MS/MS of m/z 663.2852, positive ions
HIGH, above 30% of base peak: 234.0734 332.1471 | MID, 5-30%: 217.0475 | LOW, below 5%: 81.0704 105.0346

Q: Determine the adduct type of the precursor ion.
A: [2M+H]+
Q: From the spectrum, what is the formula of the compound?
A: C16H20F3NO3
Q: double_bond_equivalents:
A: 6
Q: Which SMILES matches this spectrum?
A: FC(F)(F)COCc1ccc(C(=O)NC2CCC(O)CC2)cc1
Q: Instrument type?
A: Bruker timsTOF Pro 2
Q: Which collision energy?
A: 20/40/60 eV combined
Q: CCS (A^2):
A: 255.6
